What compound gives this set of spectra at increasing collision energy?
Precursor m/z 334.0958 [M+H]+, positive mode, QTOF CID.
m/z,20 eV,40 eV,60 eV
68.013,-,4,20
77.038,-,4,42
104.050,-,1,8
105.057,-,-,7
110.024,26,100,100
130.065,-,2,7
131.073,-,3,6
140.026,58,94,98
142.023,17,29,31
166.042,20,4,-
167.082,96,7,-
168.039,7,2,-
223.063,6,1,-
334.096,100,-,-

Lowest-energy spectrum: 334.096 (C16H17ClN3O3+) on top. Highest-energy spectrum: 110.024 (C5H4NO2+) on top.
FRAGMENTS	167.082 C8H11N2O2+, 166.042 C9H9ClN+, 140.026 C7H7ClN+, 110.024 C5H4NO2+, 77.038 C6H5+, 68.013 C3H2NO+
FORMULA	C16H16ClN3O3
SMILES	Cc1ocnc1C(=O)N(C)C1CCN(c2ccccc2Cl)C1=O
NAME	N-[1-(2-chlorophenyl)-2-oxopyrrolidin-3-yl]-N,5-dimethyl-1,3-oxazole-4-carboxamide
